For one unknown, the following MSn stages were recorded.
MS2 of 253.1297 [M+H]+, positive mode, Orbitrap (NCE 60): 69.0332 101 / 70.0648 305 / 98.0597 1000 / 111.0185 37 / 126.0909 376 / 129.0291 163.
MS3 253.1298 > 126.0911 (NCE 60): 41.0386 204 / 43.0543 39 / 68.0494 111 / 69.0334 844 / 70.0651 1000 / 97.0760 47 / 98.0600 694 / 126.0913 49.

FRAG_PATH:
C11H17N4O3+ -(C4H5N3O2)-> C7H12NO+
Q: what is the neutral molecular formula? C11H16N4O3. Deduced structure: O=C1CC(C(=O)NCCCN2CCCC2=O)=NN1.
